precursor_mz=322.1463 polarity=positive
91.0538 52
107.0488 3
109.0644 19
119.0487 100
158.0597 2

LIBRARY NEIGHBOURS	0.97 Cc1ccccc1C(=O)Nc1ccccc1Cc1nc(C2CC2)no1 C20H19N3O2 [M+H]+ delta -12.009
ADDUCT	[M+H]+
NEUTRAL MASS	321.1399
CANDIDATE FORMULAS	C10H17F6N5 (+0.6 ppm), C17H23NO3S (-2.6 ppm), C15H17F2N5O (-3.4 ppm), C8H22F2N5O4P (+4.0 ppm), C14H25Cl2N3O (+4.8 ppm); 18 CHNOPSFCl formulas within 5 ppm
FORMULA	C17H23NO3S
FRAGMENTS	119.0487 C8H7O+, 107.0488 C7H7O+, 91.0538 C7H7+
RDBE	7
GROUPS	amide; sulfone; benzene ring
SMILES	Cc1ccccc1C(=O)N1CC(S(=O)(=O)C2CCCCC2)C1
INSTRUMENT	Orbitrap ID-X
COLLISION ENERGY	NCE 60%
